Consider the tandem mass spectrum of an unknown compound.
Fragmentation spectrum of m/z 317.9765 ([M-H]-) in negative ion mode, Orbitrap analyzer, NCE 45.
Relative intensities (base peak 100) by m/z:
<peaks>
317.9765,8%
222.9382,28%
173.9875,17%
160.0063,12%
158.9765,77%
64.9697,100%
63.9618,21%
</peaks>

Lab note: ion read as [M-H]-, so M = 317.9765 + 1.0073 = 318.9838 Da.
35 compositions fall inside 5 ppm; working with C12H11Cl2NO3S (+0.3 ppm; RDBE 7).
Breaking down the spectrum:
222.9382 C7H5Cl2O2S-, loss of C5H5NO
160.0063 C5H6NO3S-, loss of C7H4Cl2
158.9765 C7H5Cl2-, loss of C5H5NO3S
64.9697 HO2S-, loss of C12H9Cl2NO
63.9618 O2S-, loss of C12H10Cl2NO
Which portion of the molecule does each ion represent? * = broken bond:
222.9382 *S(=O)(=O)c1cc(Cl)c(Cl)cc1C
160.0063 *S(=O)(=O)NCc1ccco1
158.9765 *c1cc(Cl)c(Cl)cc1C
It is [(4,5-dichloro-2-methylphenyl)sulfonyl](2-furylmethyl)amine, C12H11Cl2NO3S; SMILES string Cc1cc(Cl)c(Cl)cc1S(=O)(=O)NCc1ccco1.
